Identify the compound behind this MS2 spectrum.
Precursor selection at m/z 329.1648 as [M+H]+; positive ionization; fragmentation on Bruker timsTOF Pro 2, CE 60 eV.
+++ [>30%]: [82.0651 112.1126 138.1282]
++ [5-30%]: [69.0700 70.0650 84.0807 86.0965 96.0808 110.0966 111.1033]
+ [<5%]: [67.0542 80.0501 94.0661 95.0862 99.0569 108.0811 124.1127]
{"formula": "C14H24N4O3S", "smiles": "CCc1noc(CNC2CS(=O)(=O)CC2N2CCCCC2)n1"}
